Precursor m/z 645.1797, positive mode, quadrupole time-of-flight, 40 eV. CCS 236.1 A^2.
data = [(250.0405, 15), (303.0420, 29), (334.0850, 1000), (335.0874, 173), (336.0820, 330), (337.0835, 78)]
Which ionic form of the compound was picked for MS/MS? [2M+Na]+. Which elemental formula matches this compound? C13H15ClFN5O. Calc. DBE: 8. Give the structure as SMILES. CNC(=O)NCc1cn(C(C)c2cccc(Cl)c2F)nn1.
